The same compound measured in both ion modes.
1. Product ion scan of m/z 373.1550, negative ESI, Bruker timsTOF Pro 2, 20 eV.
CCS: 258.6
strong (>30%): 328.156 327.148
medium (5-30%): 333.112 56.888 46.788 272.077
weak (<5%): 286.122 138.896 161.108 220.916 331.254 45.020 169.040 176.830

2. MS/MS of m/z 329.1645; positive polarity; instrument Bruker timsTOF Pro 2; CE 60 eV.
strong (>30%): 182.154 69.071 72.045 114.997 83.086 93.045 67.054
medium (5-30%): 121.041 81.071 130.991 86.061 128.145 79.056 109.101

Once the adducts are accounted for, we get 328.1568 from 373.1550 as [M+HCOO]-; 328.1572 from 329.1645 as [M+H]+.
FORMULA	C14H24N4O3S
FRAGMENTS	from the [M+H]+ precursor, 182.154 C11H20NO+, 114.997 C3H3N2OS+, 83.086 C6H11+, 72.045 C3H6NO+, 69.071 C5H9+
SMILES	O=S(N)(=O)c1cnn(CCC(=O)NCCC2CCCCC2)c1
